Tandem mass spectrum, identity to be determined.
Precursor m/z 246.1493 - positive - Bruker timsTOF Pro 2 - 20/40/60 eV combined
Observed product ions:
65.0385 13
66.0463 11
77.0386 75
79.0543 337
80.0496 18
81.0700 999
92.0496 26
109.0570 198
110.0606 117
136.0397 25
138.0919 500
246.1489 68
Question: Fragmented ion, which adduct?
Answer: [M+H]+
Question: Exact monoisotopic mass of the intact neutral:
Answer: 245.1416
Question: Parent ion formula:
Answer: C15H20NO2+
Question: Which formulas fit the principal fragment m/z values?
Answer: 138.0919 C8H12NO+, 81.0700 C6H9+, 79.0543 C6H7+
Question: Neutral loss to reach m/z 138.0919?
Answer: C7H8O
Question: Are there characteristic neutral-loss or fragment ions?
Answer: 77.0386 = phenyl
Question: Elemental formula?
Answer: C15H19NO2
Question: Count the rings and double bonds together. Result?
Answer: 7
Question: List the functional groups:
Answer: amide, benzene ring
Question: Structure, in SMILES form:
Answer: CCOc1ccccc1NC(=O)C1CC=CCC1
